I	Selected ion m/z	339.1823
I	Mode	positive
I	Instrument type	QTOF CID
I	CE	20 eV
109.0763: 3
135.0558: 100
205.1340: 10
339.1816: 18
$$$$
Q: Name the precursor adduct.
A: [M+H]+
Q: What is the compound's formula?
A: C19H22N4O2
Q: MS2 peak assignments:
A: 205.1340 C12H17N2O+, 135.0558 C7H7N2O+, 109.0763 C6H9N2+
Q: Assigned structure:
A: c1cnc(C)cc1NC(=O)NCC1CC(=O)N(Cc2ccccc2)C1
